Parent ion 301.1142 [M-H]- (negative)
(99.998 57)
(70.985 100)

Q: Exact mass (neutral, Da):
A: 302.1201
Q: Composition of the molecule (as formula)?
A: C15H18N4OS
Q: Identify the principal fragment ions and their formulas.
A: 99.998 C2H2N3S-
Q: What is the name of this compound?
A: 1-(4,4-dimethyl-1,2,3,4-tetrahydronaphthalen-1-yl)-3-(1,2,3-thiadiazol-5-yl)urea
Q: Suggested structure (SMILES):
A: CC1(C)CCC(NC(=O)Nc2cnns2)c2ccccc21
Q: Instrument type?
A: Bruker timsTOF Pro 2
Q: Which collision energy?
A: 60 eV
Q: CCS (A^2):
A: 174.2
